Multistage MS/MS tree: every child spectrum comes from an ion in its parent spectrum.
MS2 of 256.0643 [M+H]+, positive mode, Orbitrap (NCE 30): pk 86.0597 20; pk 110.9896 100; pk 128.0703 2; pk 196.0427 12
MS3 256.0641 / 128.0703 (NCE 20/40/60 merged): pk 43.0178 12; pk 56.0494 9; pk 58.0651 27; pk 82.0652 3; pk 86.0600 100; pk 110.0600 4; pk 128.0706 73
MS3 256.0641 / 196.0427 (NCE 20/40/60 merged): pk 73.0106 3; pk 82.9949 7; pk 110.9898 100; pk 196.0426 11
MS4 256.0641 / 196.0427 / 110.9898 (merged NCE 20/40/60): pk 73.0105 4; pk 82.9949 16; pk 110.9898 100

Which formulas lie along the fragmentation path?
C11H14NO4S+, minus C5H4O2S gives C6H10NO2+
C11H14NO4S+, minus C2H4O2 gives C9H10NO2S+, minus C4H7NO gives C5H3OS+
Top-ranked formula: C11H13NO4S. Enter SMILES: O=C(O)CC1COCCN1C(=O)c1ccsc1.
